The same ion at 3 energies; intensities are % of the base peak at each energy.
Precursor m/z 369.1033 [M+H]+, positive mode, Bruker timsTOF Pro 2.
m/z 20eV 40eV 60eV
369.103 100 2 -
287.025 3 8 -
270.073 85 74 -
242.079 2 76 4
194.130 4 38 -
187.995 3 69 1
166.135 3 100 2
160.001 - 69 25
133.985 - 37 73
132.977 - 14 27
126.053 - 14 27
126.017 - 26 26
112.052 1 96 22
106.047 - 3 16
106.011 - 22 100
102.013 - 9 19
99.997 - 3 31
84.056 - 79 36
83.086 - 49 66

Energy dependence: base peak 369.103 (C13H20F3N4OS2+) at low CE -> 106.011 (C3H2F2NO+) at high CE.
FRAGMENTS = 270.073 C11H16N3OS2+, 187.995 C5H6N3OS2+, 133.985 C2H4N3S2+, 126.053 C4H7F3N+, 126.017 C3H3F3NO+, 106.047 C4H6F2N+, 106.011 C3H2F2NO+, 102.013 C2H4N3S+
FORMULA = C13H19F3N4OS2
SMILES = CC(Sc1nnc(NC2CCCCC2)s1)C(=O)NCC(F)(F)F
